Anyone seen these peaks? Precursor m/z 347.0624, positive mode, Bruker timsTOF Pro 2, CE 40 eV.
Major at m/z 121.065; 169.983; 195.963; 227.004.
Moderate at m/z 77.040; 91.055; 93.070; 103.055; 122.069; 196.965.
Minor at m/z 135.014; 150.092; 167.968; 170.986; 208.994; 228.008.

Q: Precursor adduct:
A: [M+H]+
Q: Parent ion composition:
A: C17H16ClN2O2S+
Q: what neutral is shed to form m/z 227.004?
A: C8H8O
Q: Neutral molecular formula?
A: C17H15ClN2O2S
Q: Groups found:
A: amide; phenol; benzene ring; pyridine; thiophene; aryl chloride
Q: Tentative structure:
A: CC(c1cccc(O)c1)N(C)C(=O)c1sc2ncccc2c1Cl
